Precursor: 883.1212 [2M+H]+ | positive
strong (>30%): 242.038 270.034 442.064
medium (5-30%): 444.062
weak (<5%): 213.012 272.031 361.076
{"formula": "C19H15N5O4S2", "fragments": "442.064 C19H16N5O4S2+, 242.038 C12H8N3OS+, 213.012 C11H5N2OS+", "rdbe": "15", "groups": "amide; sulfonamide; benzene ring; pyrimidine", "smiles": "NS(=O)(=O)c1cccc(NC(=O)Cn2cnc3c(-c4ccccc4)nsc3c2=O)c1", "name": "2-{7-oxo-3-phenyl-6H,7H-[1,2]thiazolo[4,5-d]pyrimidin-6-yl}-N-(3-sulfamoylphenyl)acetamide", "instrument": "Bruker timsTOF Pro 2", "collision_energy": "20/40/60 eV combined", "ccs": "268.4"}
